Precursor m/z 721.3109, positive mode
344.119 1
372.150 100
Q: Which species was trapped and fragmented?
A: [2M+Na]+
Q: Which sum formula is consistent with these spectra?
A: C18H21F2N3O2
Q: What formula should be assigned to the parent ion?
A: C36H42F4N6NaO4+
Q: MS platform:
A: Bruker timsTOF Pro 2
Q: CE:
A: stepped 20/40/60 eV
Q: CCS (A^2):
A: 259.1
